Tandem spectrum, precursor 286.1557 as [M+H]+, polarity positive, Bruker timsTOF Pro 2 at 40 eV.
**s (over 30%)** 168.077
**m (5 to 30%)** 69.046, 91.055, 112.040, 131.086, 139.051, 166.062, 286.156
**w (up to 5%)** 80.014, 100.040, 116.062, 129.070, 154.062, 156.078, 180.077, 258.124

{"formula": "C16H19N3O2", "smiles": "COc1cc(OC)nc(N2CCC(c3ccccc3)C2)n1"}
